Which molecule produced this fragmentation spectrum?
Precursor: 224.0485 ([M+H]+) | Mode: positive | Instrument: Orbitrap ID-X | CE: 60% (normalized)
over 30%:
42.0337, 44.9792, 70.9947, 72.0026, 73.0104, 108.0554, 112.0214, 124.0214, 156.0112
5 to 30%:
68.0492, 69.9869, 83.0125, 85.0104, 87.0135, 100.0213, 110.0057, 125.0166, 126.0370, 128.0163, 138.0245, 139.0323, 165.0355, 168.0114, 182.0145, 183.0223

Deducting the [M+H]+ adduct from the precursor gives 224.0485 - 1.0073 = 223.0412 Da.
How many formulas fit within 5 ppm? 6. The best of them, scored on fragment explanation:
C8H11ClFNO3 +0.3 ppm, 25%
C9H9N3O2S -1.5 ppm, 100%
C7H3F2N7 -2.6 ppm, 25%
C9H9N3O2S explains m/z 100.0213 as C4H6NS+, a fragment for which C7H3F2N7 has no subformula.
The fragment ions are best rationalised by C9H9N3O2S (delta -1.5 ppm, RDBE 7).
Identify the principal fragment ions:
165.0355 C7H7N3S+, loss of C2H3O2
128.0163 C5H6NOS+, loss of C4H4N2O
110.0057 C5H4NS+, loss of C4H6N2O2
100.0213 C4H6NS+, loss of C5H4N2O2
Substructures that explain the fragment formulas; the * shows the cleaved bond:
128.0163 *C(=O)c1sc(*)nc1C
100.0213 *c1nc(C)c(*)s1
Match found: C9H9N3O2S / Cc1nc(-c2cnn(C)c2)sc1C(=O)O
